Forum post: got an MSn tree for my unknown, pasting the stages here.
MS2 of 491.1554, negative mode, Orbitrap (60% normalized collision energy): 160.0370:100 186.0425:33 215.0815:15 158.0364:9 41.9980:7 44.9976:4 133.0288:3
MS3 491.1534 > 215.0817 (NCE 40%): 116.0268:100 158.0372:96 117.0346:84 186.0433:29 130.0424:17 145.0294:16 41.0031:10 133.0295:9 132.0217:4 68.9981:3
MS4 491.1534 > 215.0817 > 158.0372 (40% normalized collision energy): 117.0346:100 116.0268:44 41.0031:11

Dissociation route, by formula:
C23H22F3N4O5- -(C11H11F3N2O3)-> C12H11N2O2-
Question: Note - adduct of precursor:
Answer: [M+HCOO]-
Question: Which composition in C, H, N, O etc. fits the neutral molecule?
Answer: C22H21F3N4O3
Question: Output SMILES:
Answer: CCOc1ccc(-c2ccc(=O)n(CCNC(=O)Nc3ccc(C(F)(F)F)cc3)n2)cc1
